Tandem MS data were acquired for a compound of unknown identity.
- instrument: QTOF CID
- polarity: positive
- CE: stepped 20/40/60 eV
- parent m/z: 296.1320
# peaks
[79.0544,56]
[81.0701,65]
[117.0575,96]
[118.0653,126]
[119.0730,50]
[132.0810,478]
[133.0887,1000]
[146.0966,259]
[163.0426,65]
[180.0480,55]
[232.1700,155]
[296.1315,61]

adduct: [M+H]+
formula: C15H21NO3S
smiles: Cc1ccc2c(c1)N(S(=O)(=O)CCC1CCCO1)CC2
name: 6-methyl-1-[2-(oxolan-2-yl)ethanesulfonyl]-2,3-dihydro-1H-indole
